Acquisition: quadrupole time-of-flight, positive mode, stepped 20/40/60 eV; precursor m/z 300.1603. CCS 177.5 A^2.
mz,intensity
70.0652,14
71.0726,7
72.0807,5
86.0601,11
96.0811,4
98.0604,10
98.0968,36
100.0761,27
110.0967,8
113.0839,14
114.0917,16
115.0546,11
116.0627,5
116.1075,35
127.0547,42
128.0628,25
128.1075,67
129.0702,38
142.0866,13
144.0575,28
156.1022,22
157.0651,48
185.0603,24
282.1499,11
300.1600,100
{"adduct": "[M+H]+", "formula": "C18H21NO3", "smiles": "O(CC(=O)N1CC(C)OC(C)C1)c1ccc2ccccc2c1", "name": "1-(2,6-dimethylmorpholin-4-yl)-2-(naphthalen-2-yloxy)ethan-1-one"}
